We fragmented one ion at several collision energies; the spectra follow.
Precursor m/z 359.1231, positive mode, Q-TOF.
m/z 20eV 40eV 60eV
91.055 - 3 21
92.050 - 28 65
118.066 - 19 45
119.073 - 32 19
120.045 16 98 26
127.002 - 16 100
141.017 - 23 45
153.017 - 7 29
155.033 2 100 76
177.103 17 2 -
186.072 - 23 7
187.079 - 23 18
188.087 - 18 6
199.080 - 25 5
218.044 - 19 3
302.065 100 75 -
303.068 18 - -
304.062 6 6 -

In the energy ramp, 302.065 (C16H13FNO2S+) starts as the base peak and 127.002 (C6H4FS+) ends as it.
Question: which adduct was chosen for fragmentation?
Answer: [M+H]+
Question: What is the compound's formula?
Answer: C19H19FN2O2S
Question: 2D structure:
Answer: O=C(CCSc1ccccc1F)Nc1cccc(C(=O)NC2CC2)c1
